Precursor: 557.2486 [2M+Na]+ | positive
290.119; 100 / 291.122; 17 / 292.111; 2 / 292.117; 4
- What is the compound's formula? C14H21NO2S
- Instrument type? Bruker timsTOF Pro 2
- CE: 40 eV
- CCS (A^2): 247.7
